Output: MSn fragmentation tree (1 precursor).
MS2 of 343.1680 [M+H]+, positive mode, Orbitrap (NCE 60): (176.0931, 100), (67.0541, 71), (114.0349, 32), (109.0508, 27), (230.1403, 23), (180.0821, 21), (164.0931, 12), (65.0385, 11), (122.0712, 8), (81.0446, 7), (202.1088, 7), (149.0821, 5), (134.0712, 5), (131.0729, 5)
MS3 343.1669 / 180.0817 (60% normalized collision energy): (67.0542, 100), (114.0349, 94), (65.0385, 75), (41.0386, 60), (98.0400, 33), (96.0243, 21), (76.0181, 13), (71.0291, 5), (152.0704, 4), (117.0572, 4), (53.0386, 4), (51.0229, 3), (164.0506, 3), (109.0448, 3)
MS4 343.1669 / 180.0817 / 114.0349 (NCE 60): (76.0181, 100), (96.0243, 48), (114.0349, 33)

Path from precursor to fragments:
C17H20FN6O+, minus C7H9N5 gives C10H11FNO+, minus C5H6 gives C5H5FNO+
Neutral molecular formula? C17H19FN6O
Putative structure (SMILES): Cc1nc2ncnn2c(N2CCC(COc3ccc(F)cn3)C2)c1C
